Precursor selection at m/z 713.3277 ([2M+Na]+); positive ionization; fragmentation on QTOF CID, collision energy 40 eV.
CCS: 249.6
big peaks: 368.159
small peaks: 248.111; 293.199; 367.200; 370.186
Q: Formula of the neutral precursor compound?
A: C18H23N3O4
